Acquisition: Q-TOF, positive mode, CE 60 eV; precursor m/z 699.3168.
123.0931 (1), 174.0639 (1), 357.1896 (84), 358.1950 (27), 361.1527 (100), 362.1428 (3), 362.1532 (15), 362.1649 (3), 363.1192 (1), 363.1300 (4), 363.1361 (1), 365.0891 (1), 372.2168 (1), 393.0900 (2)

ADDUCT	[2M+Na]+
NEUTRAL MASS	338.1630
FORMULA	C20H22N2O3
SMILES	CN1C(=O)CC(CNC(=O)c2cccc(CO)c2)C1c1ccccc1
